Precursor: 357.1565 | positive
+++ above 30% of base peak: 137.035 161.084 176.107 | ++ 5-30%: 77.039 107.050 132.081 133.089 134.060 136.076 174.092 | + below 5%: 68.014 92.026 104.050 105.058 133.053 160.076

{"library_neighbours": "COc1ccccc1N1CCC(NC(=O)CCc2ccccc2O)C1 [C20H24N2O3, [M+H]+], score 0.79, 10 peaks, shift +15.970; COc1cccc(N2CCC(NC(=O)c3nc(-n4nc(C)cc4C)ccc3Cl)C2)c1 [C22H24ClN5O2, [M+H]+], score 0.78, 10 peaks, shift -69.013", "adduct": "[M+H]+", "candidate_formulas": "C15H29FO4S2 (+0.3 ppm), C18H20N4O4 (+2.2 ppm), C19H21FN4S (+6.0 ppm); 68 CHNOPSFCl formulas within 10 ppm", "formula": "C18H20N4O4", "diagnostic_ions": "77.039 = phenyl", "name": "N-[1-(3-methoxyphenyl)-2-oxopiperidin-3-yl]-2H,3H-pyrazolo[3,2-b][1,3]oxazole-6-carboxamide", "smiles": "COc1cccc(N2CCCC(NC(=O)c3cc4n(n3)CCO4)C2=O)c1", "instrument": "Bruker timsTOF Pro 2", "collision_energy": "60 eV"}
